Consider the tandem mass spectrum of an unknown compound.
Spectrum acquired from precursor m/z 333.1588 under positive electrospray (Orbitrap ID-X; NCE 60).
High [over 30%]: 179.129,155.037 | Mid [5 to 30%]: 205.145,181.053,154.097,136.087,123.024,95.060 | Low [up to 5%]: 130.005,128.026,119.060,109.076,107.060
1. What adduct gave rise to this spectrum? [M+H]+
2. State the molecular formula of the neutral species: C16H21ClN6
3. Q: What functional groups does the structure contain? pyridine; piperazine; pyrimidine; aryl chloride
4. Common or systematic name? 2-[4-(5-chloropyridin-2-yl)piperazin-1-yl]-N,N,6-trimethylpyrimidin-4-amine
5. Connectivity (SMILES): Cc1cc(N(C)C)nc(N2CCN(c3ccc(Cl)cn3)CC2)n1
